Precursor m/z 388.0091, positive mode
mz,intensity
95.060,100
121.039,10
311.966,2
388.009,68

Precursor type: [M+H]+. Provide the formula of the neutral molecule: C17H11BrFN3O2. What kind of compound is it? Organooxygen compounds / Carbonyl compounds. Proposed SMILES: O=C(Nc1cccnc1)c1cc(C(=O)c2c(F)cccc2Br)c[nH]1. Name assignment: ERK5-IN-2. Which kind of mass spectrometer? Orbitrap ID-X. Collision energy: NCE 20%.
